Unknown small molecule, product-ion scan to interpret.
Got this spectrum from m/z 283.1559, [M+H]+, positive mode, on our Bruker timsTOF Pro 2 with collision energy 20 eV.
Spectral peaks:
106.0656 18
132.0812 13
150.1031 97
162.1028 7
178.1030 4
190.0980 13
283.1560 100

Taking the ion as [M+H]+, the neutral mass is 283.1559 - 1.0073 = 282.1486 Da.
Filtering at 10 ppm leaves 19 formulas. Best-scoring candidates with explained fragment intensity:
C16H18N4O +2.0 ppm, 97%
C13H19FN4O2 -2.1 ppm, 100%
C13H22N4OS -10.0 ppm, 97%
Result: C16H18N4O (+2.0 ppm, RDBE 10). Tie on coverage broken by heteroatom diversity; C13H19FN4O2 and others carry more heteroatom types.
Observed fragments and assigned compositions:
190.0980 C10H12N3O+, loss of C6H7N
162.1028 C9H12N3+, loss of C7H7NO
150.1031 C8H12N3+, loss of C8H7NO
132.0812 C9H10N+, loss of C7H9N3O
106.0656 C7H8N+, loss of C9H11N3O
Which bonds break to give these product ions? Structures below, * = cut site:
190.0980 *CCC(C(*)=O)N(C)c1nccc(C)n1
162.1028 *CCC(*)N(C)c1nccc(C)n1
150.1031 *CC(*)N(C)c1nccc(C)n1
106.0656 *CN(*)c1ccccc1
This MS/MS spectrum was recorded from N(C)(c1nccc(C)n1)C1CCN(c2ccccc2)C1=O, which has the formula C16H18N4O.
